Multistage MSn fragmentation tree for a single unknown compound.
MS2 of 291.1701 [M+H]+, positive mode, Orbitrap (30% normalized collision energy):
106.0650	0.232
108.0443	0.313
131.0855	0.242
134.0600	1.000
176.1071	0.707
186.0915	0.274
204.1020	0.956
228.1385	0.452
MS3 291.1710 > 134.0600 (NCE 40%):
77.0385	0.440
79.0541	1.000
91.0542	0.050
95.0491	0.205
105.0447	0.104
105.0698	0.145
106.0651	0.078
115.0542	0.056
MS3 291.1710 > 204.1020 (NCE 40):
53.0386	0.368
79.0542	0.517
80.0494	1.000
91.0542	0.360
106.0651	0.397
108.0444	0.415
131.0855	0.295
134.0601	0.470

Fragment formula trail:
C16H23N2O3+ -(C8H15NO2)-> C8H8NO+
C16H23N2O3+ -(C4H9NO)-> C12H14NO2+
Formula	C16H22N2O3
Class	Fatty Acyls / Fatty amides
Smiles	C(=CC=CCc1cnco1)C=C(C)C(O)C(C)(C)C(N)=O
Name	Phthoxazolin
